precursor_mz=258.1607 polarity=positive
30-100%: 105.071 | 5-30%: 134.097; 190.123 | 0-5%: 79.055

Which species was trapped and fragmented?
[M+H]+
What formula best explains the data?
C15H19N3O
Structural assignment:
Cc1ccc(CC(=O)NCCCn2ccnc2)cc1
Which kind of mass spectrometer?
Bruker timsTOF Pro 2
Which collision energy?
40 eV
CCS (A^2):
161.3
